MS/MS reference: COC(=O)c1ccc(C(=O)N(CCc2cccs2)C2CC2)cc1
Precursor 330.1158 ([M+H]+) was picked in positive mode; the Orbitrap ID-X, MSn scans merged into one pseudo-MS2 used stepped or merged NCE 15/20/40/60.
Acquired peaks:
tall [> 30 %]: [51.0229 [C4H3+]; 97.0105 [C5H5S+]; 135.0441 [C8H7O2+]; 151.0575 [C9H11S+]; 208.0792]
medium [5–30 %]: [67.0541 [C5H7+]; 77.0385 [C6H5+]; 330.1131]
